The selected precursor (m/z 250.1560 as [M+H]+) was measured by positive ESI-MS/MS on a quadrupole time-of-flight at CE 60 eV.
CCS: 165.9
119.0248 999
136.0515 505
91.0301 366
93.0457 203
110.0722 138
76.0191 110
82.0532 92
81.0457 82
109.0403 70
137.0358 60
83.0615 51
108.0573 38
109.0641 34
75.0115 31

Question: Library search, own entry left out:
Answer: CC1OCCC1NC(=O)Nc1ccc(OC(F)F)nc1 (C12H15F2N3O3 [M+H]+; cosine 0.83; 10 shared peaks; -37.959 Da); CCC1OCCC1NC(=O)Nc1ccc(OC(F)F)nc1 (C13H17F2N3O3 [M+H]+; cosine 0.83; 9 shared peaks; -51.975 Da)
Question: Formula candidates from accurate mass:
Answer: C10H20FN3O3 (-0.6 ppm), C13H19N3O2 (+4.0 ppm), C8H20ClN7 (+7.4 ppm), C10H23N3O2S (-9.5 ppm); 6 CHNOPSFCl formulas within 10 ppm
Question: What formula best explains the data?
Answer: C13H19N3O2
Question: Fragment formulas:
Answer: 136.0515 C6H6N3O+; 119.0248 C6H3N2O+; 110.0722 C5H8N3+; 93.0457 C5H5N2+; 91.0301 C5H3N2+
Question: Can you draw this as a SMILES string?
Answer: C1CC(C(=O)Nc2ccc(N)nc2)C(C(C)C)O1
